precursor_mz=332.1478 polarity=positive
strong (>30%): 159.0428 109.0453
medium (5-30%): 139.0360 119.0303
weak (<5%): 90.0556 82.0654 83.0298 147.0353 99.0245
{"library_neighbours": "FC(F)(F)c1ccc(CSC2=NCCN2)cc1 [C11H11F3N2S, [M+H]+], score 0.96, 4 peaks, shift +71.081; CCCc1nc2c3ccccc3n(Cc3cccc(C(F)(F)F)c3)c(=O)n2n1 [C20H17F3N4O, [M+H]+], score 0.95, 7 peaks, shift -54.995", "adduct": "[M+H]+", "neutral_mass": "331.1395", "candidate_formulas": "C16H20F3NO3 (+3.0 ppm), C22H21NS (+3.2 ppm), C11H21ClF3N5O (+5.6 ppm), C9H17F4N7O2 (+7.7 ppm), C11H18F5N5O (-7.9 ppm); 47 CHNOPSFCl formulas within 10 ppm", "formula": "C16H20F3NO3", "fragments": "159.0428 C8H6F3+, 109.0453 C7H6F+", "smiles": "CN(CC(=O)OC(C)(C)C)C(=O)Cc1ccc(C(F)(F)F)cc1", "instrument": "Bruker timsTOF Pro 2", "collision_energy": "60 eV", "ccs": "180.3"}
